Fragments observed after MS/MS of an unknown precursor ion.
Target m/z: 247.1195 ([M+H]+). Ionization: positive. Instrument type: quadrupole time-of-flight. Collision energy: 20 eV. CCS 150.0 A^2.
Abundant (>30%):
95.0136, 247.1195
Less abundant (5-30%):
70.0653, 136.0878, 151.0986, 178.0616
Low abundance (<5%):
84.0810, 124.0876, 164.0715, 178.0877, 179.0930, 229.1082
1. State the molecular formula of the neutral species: C12H14N4O2
2. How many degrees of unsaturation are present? 8
3. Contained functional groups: amide, piperidine, furan
4. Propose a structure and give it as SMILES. c1cocc1C(=O)N1CCCCC1c1nc[nH]n1
5. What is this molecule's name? 1-(furan-3-carbonyl)-2-(1H-1,2,4-triazol-3-yl)piperidine
